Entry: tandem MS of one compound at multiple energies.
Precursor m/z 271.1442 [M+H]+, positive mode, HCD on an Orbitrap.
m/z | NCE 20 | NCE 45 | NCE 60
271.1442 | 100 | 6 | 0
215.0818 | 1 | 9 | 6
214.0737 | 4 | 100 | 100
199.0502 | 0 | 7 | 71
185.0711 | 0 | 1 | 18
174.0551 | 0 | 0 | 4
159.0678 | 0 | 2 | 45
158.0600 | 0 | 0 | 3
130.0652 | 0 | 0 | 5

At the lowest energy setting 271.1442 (C16H19N2O2+) is the base peak; at the highest, 214.0737 (C12H10N2O2+) is.
Fragments	214.0737 C12H10N2O2+, 199.0502 C11H7N2O2+, 185.0711 C11H9N2O+, 159.0678 C10H9NO+
Formula	C16H18N2O2
Class	Pyrroloquinolines
Np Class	Alkaloids / Anthranilic acid alkaloids
Smiles	CCC(C)C1NC(=O)c2c1n(C)c1ccccc1c2=O
Name	Quinolactacin A
Main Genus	Penicillium
